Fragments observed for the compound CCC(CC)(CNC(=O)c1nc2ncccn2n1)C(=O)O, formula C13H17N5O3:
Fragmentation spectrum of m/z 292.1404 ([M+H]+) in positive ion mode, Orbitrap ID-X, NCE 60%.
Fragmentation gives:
165.0406 (100) | 55.0540 (28) = C4H7+ | 164.0567 (8) = C6H6N5O+ | 97.0394 (7) | 146.0460 (3) = C6H4N5+ | 121.0506 (3) = C5H5N4+
